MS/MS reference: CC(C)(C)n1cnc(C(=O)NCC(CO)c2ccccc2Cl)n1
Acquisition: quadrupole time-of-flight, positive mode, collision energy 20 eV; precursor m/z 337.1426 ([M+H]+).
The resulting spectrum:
#1 113.0462|76 (C3H5N4O+)
#2 125.0157|36 (C7H6Cl+)
#3 125.0461|125 (C4H5N4O+)
#4 151.0313|275 (C9H8Cl+)
#5 263.0697|805 (C12H12ClN4O+)
#6 281.0804|1000 (C12H14ClN4O2+)
#7 319.1320|25 (C16H20ClN4O+)
#8 337.1427|138 (C16H22ClN4O2+)
